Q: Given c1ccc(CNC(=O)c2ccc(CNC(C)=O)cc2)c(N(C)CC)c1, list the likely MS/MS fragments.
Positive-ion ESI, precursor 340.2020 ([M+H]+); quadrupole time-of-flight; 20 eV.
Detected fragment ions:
strong, above 30% of base peak:
148.113 [C10H14N+], 340.202 [C20H26N3O2+]
medium, 5-30%:
136.113 [C9H14N+], 176.071 [C10H10NO2+]
CCS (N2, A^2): 190.6
